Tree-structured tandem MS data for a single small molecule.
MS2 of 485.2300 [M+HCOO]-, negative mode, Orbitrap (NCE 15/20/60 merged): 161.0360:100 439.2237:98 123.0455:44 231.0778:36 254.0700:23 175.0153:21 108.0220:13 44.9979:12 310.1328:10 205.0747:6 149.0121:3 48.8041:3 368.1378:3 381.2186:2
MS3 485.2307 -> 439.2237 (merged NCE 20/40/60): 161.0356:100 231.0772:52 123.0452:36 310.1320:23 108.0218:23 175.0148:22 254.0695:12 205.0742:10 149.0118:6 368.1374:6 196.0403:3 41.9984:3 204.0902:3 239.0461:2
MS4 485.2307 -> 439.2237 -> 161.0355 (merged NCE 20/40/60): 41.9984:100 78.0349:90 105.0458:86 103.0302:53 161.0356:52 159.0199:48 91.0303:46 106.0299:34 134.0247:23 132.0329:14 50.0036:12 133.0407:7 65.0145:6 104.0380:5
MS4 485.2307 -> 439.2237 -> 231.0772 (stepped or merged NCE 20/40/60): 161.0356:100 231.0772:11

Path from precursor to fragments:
C26H33N2O7- -(CH2O2)-> C25H31N2O5- -(C13H20O2)-> C12H11N2O3-
1. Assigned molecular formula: C25H32N2O5
2. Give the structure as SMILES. COc1cccc(OCC(=O)Nc2ccc3c(c2)N(CCC(C)C)C(=O)C(C)(C)CO3)c1
